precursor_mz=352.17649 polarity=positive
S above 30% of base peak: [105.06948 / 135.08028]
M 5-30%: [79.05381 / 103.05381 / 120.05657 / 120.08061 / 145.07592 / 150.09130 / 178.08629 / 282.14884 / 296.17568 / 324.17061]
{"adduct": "[M+H]+", "neutral_mass": "351.1695", "formula": "C19H21N5O2", "groups": "amide; methoxy; benzene ring", "smiles": "c1ccc(CC(C(=O)NCCc2ccc(OC)cc2)n2cnnn2)cc1", "instrument": "Orbitrap ID-X", "collision_energy": "stepped or merged NCE 15/20/60"}
